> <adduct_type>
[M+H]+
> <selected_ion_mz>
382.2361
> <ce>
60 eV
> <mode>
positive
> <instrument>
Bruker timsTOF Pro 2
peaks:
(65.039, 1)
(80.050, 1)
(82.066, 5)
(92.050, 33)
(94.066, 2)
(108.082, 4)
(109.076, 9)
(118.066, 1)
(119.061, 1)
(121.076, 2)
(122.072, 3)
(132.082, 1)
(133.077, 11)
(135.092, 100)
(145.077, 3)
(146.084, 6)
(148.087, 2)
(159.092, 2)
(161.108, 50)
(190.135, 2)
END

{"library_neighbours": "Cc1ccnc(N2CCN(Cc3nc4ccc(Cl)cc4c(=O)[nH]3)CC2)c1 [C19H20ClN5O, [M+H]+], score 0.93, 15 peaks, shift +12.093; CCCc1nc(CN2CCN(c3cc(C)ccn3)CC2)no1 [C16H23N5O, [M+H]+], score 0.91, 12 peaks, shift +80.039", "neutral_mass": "381.2277", "candidate_formulas": "C17H36FN3OS2 (+1.2 ppm), C20H27N7O (+2.9 ppm), C18H37FNO2PS (+5.7 ppm); 36 CHNOPSFCl formulas within 10 ppm", "formula": "C20H27N7O", "smiles": "Cc1ccnc(N2CCN(CC(=O)N3CCN(c4cnccn4)CC3)CC2)c1", "name": "2-[4-(4-methylpyridin-2-yl)piperazin-1-yl]-1-[4-(pyrazin-2-yl)piperazin-1-yl]ethan-1-one"}
